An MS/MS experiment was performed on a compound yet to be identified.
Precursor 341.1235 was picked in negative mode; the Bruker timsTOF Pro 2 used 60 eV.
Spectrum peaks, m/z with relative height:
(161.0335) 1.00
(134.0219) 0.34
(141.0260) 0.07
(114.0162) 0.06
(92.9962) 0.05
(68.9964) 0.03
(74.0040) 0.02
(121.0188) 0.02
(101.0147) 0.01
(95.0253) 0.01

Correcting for [M-H]-, the parent compound comes out at 341.1235 + 1.0073 = 342.1308 Da.
Of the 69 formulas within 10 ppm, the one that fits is C15H17F3N4O2 (+1.2 ppm, RDBE 8).
Observed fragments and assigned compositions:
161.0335 C6H4F3N2-, loss of C9H12N2O2
141.0260 C6H3F2N2-, loss of C9H13FN2O2
68.9964 CF3-, loss of C14H16N4O2
Rough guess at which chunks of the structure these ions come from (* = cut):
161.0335 *Nc1cc(C(F)(F)F)ccn1
68.9964 *C(F)(F)F
Conclusion: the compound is o1nc(C)nc1C1CC(O)C(CNc2cc(C(F)(F)F)ccn2)C1, formula C15H17F3N4O2.
